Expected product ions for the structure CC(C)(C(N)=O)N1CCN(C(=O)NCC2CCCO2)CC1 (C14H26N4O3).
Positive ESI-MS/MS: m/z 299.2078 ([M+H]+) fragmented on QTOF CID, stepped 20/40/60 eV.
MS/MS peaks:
strong (>30%): 127.1237 172.1451
medium (5-30%): 84.0821 153.1030 171.1137 254.1871
weak (<5%): 113.0721 299.2080
